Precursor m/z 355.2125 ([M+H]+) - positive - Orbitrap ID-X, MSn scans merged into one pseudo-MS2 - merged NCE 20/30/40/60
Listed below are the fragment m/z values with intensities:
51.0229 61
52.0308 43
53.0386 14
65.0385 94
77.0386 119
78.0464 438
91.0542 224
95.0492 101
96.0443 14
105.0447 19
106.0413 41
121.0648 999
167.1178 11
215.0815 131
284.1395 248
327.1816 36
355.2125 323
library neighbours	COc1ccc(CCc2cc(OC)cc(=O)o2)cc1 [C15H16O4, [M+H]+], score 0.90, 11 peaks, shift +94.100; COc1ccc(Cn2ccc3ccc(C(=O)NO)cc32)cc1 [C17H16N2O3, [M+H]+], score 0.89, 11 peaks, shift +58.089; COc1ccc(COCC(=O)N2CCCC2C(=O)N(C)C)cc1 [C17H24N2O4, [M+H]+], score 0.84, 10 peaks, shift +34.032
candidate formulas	C20H26N4O2 (-1.0 ppm), C15H26F4N4O (+2.7 ppm), C17H27FN4O3 (-4.2 ppm); 19 CHNOPSFCl formulas within 5 ppm
formula	C20H26N4O2
smiles	COc1ccc(Cn2cc(C(=O)N3CCC(N4CCCC4)C3)cn2)cc1
